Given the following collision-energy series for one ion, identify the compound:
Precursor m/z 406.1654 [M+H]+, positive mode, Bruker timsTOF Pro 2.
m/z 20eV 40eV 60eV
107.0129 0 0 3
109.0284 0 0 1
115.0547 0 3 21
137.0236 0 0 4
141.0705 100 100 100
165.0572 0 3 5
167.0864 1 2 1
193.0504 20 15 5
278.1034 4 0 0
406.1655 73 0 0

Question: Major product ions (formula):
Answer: 193.0504 C10H9O4+, 141.0705 C11H9+
Question: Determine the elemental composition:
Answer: C24H23NO5
Question: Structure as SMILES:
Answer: COc1cc(C(=O)N2CC(OCc3cccc4ccccc34)C2)cc2c1OCCO2
